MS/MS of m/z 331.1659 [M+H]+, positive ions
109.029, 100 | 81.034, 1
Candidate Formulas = C18H22N2O4 (+2.0 ppm), C10H27ClN6O2S (-5.6 ppm), C15H23F5O2 (-9.7 ppm); 47 CHNOPSFCl formulas within 10 ppm
Formula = C18H22N2O4
Fragments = 109.029 C6H5O2+
Smiles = Cc1occc1C(=O)N1CC(C)N(C(=O)c2ccoc2C)CC1C
Name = 2,5-dimethyl-1,4-bis(2-methylfuran-3-carbonyl)piperazine
Instrument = Bruker timsTOF Pro 2
Collision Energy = 60 eV
Ccs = 174.5
